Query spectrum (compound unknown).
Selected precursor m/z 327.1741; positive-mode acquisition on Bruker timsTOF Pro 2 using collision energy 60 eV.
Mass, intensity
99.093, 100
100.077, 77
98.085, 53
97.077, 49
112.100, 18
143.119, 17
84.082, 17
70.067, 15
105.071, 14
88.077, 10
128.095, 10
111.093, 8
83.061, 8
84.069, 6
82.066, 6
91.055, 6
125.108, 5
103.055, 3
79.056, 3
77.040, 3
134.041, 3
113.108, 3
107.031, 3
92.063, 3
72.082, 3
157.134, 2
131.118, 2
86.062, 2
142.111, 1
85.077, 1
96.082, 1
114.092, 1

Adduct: [M+H]+
Neutral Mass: 326.1664
Precursor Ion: C16H27N2O3S+
Fragments: 100.077 C5H10NO+, 99.093 C5H11N2+, 98.085 C5H10N2+
Formula: C16H26N2O3S
Rdbe: 5
Groups: alcohol; tertiary amine; benzene ring; piperazine
Smiles: Cc1ccc(C)c(S(=O)(=O)CCN2CCN(CCO)CC2)c1
Name: 2-{4-[2-(2,5-dimethylbenzenesulfonyl)ethyl]piperazin-1-yl}ethan-1-ol
